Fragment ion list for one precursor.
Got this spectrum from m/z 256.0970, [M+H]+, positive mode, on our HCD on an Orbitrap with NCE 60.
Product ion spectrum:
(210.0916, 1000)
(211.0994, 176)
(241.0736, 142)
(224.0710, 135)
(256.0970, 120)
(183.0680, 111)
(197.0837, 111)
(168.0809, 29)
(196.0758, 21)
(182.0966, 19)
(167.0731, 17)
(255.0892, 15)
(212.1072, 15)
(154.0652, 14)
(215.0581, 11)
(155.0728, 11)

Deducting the [M+H]+ adduct from the precursor gives 256.0970 - 1.0073 = 255.0897 Da.
Got 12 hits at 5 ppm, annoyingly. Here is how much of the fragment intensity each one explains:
C6H15FN5O3P +0.3 ppm, 99%
C7H15ClFN5O2 -0.4 ppm, 89%
C15H13NO3 +0.7 ppm, 100%
Best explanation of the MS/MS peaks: C15H13NO3 (+0.7 ppm, RDBE 10).
Main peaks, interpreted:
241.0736 C14H11NO3+, loss of a methyl radical (CH3)
224.0710 C14H10NO2+, loss of CH4O
211.0994 C14H13NO+, loss of CHO2
210.0916 C14H12NO+, loss of formic acid (or H2O + CO) (CH2O2)
197.0837 C13H11NO+, loss of C2H3O2
183.0680 C12H9NO+, loss of C3H5O2
Substructures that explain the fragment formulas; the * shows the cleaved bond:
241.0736 *C(C(=O)O)c1ccc2c(c1)Cc1cccnc1O2
224.0710 *C(=O)C(*)c1ccc2c(c1)Cc1cccnc1O2
211.0994 *C(C)c1ccc2c(c1)Cc1cccnc1O2
210.0916 *C(C)c1ccc2c(c1)Cc1cccnc1O2
Class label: Organoheterocyclic compounds > Benzopyrans > 1-benzopyrans
Compound: pranoprofen. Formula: C15H13NO3. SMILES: CC(C(=O)O)c1ccc2c(c1)Cc1cccnc1O2.
